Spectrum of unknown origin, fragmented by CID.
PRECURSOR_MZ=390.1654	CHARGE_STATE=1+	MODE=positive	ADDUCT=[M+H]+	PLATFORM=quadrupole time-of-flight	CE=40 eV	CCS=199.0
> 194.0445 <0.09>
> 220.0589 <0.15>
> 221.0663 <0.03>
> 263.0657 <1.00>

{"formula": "C20H24FN3O2S", "smiles": "Cc1nc(-c2ccc(F)cc2)sc1C(C)NC(=O)N1CCOC2(CCC2)C1"}
